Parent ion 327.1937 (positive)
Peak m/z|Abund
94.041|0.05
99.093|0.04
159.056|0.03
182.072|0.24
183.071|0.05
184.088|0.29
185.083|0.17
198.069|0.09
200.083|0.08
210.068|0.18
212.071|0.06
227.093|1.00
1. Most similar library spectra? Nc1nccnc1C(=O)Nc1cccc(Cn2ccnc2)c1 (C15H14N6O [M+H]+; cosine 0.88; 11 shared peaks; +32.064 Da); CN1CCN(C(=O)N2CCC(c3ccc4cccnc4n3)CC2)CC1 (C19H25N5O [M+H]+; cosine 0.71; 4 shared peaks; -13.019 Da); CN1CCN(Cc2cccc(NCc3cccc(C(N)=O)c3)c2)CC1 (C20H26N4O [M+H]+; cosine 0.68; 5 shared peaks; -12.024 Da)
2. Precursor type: [M+H]+
3. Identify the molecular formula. C17H22N6O
4. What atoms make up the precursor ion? C17H23N6O+
5. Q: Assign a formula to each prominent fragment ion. 227.093 C12H11N4O+; 212.071 C11H8N4O+; 210.068 C12H8N3O+; 200.083 C11H10N3O+; 185.083 C10H9N4+; 184.088 C11H10N3+; 183.071 C12H9NO+; 182.072 C11H8N3+
6. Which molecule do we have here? 3-amino-N-{3-[(4-methylpiperazin-1-yl)methyl]phenyl}pyrazine-2-carboxamide
7. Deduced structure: C1CN(C)CCN1Cc1cccc(NC(=O)c2nccnc2N)c1
8. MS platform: Bruker timsTOF Pro 2
9. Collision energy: 40 eV
10. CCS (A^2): 184.1
